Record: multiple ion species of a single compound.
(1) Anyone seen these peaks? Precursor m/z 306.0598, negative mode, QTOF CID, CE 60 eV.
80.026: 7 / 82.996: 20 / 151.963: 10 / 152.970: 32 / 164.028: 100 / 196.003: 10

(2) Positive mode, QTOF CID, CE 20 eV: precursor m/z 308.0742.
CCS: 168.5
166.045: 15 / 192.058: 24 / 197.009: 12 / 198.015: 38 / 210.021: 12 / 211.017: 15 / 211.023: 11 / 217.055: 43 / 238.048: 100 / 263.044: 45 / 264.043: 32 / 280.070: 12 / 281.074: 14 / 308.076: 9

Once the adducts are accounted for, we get 307.0671 from 306.0598 as [M-H]-, 307.0669 from 308.0742 as [M+H]+.
Composition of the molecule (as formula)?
C11H13N7S2
For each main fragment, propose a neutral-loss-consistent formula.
from the [M+H]+ precursor, 238.048 C10H12N3S2+; 211.023 C8H9N3S2+; 198.015 C7H8N3S2+; 197.009 C7H7N3S2+
Inferred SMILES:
Cn1c(SCCCc2nnn[nH]2)nnc1-c1cccs1
